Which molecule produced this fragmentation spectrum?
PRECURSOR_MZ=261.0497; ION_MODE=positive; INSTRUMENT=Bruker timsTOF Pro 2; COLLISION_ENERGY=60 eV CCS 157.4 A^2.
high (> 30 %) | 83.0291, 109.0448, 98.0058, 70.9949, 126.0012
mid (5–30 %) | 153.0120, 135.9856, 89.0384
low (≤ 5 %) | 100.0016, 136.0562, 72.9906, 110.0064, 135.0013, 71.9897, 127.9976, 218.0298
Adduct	[M+H]+
Fragments	153.0120 C6H5N2OS+; 109.0448 C7H6F+; 83.0291 C5H4F+
Diagnostic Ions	109.0448 = fluorobenzyl
Formula	C13H9FN2OS
Rdbe	10
Groups	benzene ring, thiophene, pyrimidine, aryl fluoride
Smiles	Cc1cc(Oc2ncnc3ccsc23)ccc1F
Name	4-(4-fluoro-3-methylphenoxy)thieno[3,2-d]pyrimidine
